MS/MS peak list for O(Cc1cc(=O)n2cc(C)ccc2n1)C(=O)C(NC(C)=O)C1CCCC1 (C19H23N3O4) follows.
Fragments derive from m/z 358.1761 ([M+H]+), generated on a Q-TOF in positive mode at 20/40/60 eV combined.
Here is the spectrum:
moz <- c(79.055, 81.070, 92.050, 98.097, 119.061, 140.108, 145.077, 161.072, 173.072, 191.082, 358.177)
y <- c(41, 204, 20, 819, 29, 289, 91, 47, 174, 643, 999)
ann <- c("C6H7+", "C6H9+", "C6H6N+", "C6H12N+", "C7H7N2+", "C8H14NO+", "C9H9N2+", "C9H9N2O+", "C10H9N2O+", "C10H11N2O2+", "C19H24N3O4+")
